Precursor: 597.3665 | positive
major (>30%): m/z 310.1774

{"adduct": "[2M+Na]+", "neutral_mass": "287.1885", "formula": "C18H25NO2", "fragments": "310.1774 C18H25NNaO2+", "instrument": "Bruker timsTOF Pro 2", "collision_energy": "60 eV", "ccs": "247.1"}
